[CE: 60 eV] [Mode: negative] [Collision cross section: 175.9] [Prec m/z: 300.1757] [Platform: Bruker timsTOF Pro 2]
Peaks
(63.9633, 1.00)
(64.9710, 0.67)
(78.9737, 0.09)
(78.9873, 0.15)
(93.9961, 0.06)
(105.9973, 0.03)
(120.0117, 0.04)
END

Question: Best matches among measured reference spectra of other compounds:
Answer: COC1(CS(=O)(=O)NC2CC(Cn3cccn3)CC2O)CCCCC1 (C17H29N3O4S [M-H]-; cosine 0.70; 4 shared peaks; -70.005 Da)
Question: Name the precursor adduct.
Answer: [M-H]-
Question: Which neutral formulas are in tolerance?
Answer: C14H24F5N (+0.3 ppm), C14H27N3O2S (+1.9 ppm), C9H22F3N7O (-2.7 ppm), C11H26ClF2N5 (-5.0 ppm), C11H25F2N3O4 (+5.5 ppm); 12 CHNOPSFCl formulas within 10 ppm
Question: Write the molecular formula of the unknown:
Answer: C14H27N3O2S
Question: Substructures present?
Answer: tertiary amine; nitrile; sulfonamide; piperidine
Question: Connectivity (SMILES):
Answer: CC1CC(C)CN(CC(C)NS(=O)(=O)CCCC#N)C1
Question: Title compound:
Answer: 3-cyano-N-[1-(3,5-dimethylpiperidin-1-yl)propan-2-yl]propane-1-sulfonamide
